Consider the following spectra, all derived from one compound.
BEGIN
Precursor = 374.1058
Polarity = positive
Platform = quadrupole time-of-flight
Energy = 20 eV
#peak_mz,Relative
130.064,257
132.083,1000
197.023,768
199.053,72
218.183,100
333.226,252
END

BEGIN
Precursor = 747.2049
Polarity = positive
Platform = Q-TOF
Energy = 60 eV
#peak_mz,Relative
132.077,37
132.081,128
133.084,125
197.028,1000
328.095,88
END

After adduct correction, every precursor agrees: 373.0985 from 374.1058 as [M+H]+; 373.0988 from 747.2049 as [2M+H]+.
{"formula": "C19H19NO5S", "fragments": "from the [M+H]+ precursor, 130.064 C9H8N+", "smiles": "CS(=O)(=O)Cc1cccc(C(=O)N2Cc3ccccc3CC2C(=O)O)c1"}
